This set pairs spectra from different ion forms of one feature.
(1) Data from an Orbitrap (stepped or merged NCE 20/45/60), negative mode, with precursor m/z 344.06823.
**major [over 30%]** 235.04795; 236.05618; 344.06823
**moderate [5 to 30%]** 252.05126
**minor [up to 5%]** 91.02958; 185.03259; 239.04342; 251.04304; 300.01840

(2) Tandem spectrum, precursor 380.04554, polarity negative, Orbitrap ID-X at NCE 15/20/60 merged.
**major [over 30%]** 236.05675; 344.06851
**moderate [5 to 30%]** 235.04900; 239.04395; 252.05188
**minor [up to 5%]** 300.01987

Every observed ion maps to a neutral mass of 345.0755 from 344.06823 as [M-H]-, 345.0761 from 380.04554 as [M+Cl]-.
1. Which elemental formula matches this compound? C14H14F3N3O2S
2. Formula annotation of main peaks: from the [M+Cl]- precursor, 344.06851 C14H13F3N3O2S-
3. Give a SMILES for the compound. c1c(Nc2ccc(S(=O)(=O)N(C)C)cn2)cccc1C(F)(F)F
4. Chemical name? N,N-dimethyl-6-[3-(trifluoromethyl)anilino]-3-pyridinesulfonamide
